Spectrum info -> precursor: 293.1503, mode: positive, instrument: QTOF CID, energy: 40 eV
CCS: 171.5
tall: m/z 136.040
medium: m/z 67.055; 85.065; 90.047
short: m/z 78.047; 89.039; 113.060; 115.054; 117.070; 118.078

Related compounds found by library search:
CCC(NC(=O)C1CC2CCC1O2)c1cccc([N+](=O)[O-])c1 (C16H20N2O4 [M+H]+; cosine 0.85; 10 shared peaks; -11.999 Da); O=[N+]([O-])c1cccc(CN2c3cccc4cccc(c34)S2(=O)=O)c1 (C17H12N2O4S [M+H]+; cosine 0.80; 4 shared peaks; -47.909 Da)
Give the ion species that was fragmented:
[M+H]+
What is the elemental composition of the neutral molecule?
C15H20N2O4
Note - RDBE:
7
Structural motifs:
amide; nitro; benzene ring
Write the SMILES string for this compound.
CCC(NC(=O)C1CCOCC1)c1cccc([N+](=O)[O-])c1
